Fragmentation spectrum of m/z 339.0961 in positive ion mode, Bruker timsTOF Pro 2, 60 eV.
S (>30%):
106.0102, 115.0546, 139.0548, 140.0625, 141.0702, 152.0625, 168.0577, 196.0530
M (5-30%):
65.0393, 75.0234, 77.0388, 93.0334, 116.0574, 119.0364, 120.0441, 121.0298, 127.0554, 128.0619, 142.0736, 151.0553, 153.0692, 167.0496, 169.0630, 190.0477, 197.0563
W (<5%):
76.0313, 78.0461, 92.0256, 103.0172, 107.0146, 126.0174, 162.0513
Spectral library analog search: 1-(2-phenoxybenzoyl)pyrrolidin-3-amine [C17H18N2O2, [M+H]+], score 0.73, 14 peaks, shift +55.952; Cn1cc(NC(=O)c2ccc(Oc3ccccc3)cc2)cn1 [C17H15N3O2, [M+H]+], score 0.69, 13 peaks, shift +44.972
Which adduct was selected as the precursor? [M+H]+
Formula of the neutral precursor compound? C16H13F3N2O3
Which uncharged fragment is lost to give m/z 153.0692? C4H5F3N2O3
Is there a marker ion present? 77.0388 = phenyl
Suggested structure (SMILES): NC(=O)c1ccc(Oc2ccc(C(=O)NCC(F)(F)F)cc2)cc1
